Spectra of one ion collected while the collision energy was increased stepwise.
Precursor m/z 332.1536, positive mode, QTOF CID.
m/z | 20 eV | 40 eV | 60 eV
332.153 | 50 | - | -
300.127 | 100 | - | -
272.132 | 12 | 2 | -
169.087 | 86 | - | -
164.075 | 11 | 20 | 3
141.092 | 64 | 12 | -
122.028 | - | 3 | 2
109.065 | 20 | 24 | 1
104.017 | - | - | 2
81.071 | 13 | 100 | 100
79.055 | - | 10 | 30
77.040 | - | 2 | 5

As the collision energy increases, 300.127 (C14H22NO4S+) gives way to 81.071 (C6H9+) as the dominant ion.
- Ion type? [M+H]+
- Fragment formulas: 300.127 C14H22NO4S+; 272.132 C13H22NO3S+; 169.087 C9H13O3+; 164.075 C6H14NO2S+; 141.092 C8H13O2+; 109.065 C7H9O+; 81.071 C6H9+; 79.055 C6H7+
- Formula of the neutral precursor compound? C15H25NO5S
- Deduced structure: COC(=O)C1CCC(C(=O)N2CCC(C)S(=O)(=O)CC2)CC1
- What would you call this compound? methyl 4-(7-methyl-1,1-dioxo-1lambda6,4-thiazepane-4-carbonyl)cyclohexane-1-carboxylate
